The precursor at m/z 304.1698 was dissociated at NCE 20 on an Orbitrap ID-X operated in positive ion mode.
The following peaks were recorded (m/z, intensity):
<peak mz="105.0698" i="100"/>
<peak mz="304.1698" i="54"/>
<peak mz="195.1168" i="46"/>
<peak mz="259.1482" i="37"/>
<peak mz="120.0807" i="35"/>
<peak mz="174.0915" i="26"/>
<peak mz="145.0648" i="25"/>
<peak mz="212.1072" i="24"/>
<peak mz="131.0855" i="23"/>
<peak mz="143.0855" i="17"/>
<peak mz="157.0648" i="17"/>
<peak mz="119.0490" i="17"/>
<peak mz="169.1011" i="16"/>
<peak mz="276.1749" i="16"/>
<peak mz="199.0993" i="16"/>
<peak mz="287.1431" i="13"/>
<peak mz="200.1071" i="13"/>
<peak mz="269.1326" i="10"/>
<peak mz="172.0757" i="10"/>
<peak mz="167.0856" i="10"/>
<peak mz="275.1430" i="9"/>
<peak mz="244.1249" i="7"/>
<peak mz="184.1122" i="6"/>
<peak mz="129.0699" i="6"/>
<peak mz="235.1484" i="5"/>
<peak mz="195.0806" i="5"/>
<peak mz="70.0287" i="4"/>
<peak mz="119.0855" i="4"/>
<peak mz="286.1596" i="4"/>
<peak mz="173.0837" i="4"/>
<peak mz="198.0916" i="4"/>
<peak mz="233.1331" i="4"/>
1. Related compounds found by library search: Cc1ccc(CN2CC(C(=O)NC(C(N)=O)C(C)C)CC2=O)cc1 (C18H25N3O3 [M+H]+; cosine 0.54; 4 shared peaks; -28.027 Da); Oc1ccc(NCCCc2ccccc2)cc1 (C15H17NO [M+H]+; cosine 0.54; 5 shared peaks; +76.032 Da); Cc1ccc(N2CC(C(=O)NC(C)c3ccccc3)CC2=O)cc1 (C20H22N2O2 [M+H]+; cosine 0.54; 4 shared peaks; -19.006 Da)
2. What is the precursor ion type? [M+H]+
3. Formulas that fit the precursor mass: C21H21NO (+0.7 ppm), C13H22F5NO (+1.2 ppm), C13H25N3O3S (+2.8 ppm), C10H24ClF2N5O (-4.0 ppm); 10 CHNOPSFCl formulas within 5 ppm
4. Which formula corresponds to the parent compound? C21H21NO
5. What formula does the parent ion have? C21H22NO+
6. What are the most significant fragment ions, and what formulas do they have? 259.1482 C20H19+, 174.0915 C11H12NO+, 145.0648 C10H9O+
7. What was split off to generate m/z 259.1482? CH3NO
8. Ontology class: Piperidinones
9. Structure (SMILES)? c1cc(C=C2CNCC(=Cc3ccc(C)cc3)C2=O)ccc1C
10. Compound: Ubiquitin Isopeptidase Inhibitor II, F6
